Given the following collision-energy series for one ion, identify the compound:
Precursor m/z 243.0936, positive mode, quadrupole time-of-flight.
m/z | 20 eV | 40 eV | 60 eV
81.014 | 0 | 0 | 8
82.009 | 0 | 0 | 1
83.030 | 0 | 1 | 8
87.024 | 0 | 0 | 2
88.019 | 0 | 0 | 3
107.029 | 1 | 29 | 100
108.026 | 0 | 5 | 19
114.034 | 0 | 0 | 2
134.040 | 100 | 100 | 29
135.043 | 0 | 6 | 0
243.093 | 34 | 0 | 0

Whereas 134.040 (C8H5FN+) is the most intense fragment under gentle conditions, 107.029 (C7H4F+) prevails under harsh ones.
Adduct	[M+H]+
Fragments	134.040 C8H5FN+; 107.029 C7H4F+
Formula	C14H11FN2O
Smiles	Cc1cccn(Cc2ccc(C#N)cc2F)c1=O
